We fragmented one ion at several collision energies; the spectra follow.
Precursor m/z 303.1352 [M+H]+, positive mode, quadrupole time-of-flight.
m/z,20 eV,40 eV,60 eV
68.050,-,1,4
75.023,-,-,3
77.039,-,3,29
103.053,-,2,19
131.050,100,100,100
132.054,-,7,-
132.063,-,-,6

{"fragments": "131.050 C9H7O+; 103.053 C8H7+; 77.039 C6H5+", "formula": "C16H18N2O4", "name": "(2S,5R)-5-{[(1-benzofuran-2-yl)methyl](methyl)carbamoyl}pyrrolidine-2-carboxylic acid", "smiles": "C(c1cc2ccccc2o1)N(C)C(=O)C1CCC(C(=O)O)N1"}
